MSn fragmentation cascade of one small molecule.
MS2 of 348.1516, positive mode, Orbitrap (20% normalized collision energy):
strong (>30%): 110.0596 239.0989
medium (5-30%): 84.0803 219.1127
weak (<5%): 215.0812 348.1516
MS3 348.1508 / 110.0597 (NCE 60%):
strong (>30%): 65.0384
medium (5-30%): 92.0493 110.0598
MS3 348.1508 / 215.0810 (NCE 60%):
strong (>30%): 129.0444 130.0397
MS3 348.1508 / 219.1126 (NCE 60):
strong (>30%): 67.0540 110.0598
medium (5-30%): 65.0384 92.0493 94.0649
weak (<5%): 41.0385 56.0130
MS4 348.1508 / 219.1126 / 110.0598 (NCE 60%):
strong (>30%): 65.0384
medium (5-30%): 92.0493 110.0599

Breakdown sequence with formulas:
C18H20F2N3O2+, minus C12H12F2N2O gives C6H8NO+
C18H20F2N3O2+, minus C6H9F2N gives C12H11N2O2+
C18H20F2N3O2+, minus C6H5F2N gives C12H15N2O2+, minus C6H7NO gives C6H8NO+
Ionization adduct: [M+H]+. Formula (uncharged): C18H19F2N3O2. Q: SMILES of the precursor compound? Cc1cccc(OC2CCN(C(=O)Nc3c(F)cccc3F)CC2)n1.
